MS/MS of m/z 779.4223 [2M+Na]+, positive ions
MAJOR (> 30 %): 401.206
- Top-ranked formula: C21H26N6O
- What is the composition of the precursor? C42H52N12NaO2+
- Which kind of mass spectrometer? Bruker timsTOF Pro 2
- Energy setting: 60 eV
- CCS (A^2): 274.5
